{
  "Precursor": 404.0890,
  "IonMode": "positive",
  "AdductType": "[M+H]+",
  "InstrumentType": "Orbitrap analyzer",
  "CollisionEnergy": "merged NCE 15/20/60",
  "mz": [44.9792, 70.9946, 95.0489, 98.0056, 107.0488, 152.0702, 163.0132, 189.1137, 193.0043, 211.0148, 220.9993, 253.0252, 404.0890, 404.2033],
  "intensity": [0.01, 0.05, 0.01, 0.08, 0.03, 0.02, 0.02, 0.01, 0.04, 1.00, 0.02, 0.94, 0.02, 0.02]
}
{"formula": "C16H16F3N3O4S", "smiles": "c1cccc(OCC(=O)NC(Nc2nc(C)cs2)(C(=O)OC)C(F)(F)F)c1"}
